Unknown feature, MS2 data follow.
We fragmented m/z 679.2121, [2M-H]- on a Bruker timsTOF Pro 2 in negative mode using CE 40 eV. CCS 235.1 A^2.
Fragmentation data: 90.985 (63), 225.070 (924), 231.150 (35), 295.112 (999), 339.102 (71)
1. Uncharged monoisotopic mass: 340.1093
2. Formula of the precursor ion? C30H39N4O10S2-
3. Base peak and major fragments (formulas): 339.102 C15H19N2O5S-, 295.112 C14H19N2O3S-, 231.150 C14H19N2O-, 225.070 C10H13N2O2S-, 90.985 C2H3O2S-
4. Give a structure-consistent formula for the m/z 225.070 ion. C10H13N2O2S-
5. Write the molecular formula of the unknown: C15H20N2O5S
6. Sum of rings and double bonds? 7
7. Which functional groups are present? carboxylic acid, amide, aniline nitrogen, sulfonamide, benzene ring
8. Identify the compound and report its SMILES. Cc1ccc(NC(=O)C(C)(C)C(=O)O)cc1N1CCCS1(=O)=O
